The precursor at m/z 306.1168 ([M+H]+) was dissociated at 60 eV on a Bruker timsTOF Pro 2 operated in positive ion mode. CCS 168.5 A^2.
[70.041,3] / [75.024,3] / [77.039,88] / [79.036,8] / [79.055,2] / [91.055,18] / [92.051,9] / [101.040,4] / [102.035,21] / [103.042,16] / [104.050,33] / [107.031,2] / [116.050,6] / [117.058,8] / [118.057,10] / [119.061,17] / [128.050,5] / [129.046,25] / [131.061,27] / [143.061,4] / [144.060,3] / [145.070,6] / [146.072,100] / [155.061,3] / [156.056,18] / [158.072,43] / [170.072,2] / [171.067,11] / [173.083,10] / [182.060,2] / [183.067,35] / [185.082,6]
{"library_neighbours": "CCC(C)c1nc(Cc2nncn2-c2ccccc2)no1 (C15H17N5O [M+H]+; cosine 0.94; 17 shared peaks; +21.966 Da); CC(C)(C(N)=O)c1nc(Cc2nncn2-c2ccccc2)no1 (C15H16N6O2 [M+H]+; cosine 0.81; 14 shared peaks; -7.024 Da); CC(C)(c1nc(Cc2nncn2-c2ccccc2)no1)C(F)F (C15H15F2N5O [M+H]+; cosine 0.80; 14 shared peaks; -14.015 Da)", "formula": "C14H13F2N5O", "smiles": "FC(F)CCc1nc(Cc2nncn2-c2ccccc2)no1", "name": "5-(3,3-difluoropropyl)-3-[(4-phenyl-4H-1,2,4-triazol-3-yl)methyl]-1,2,4-oxadiazole"}
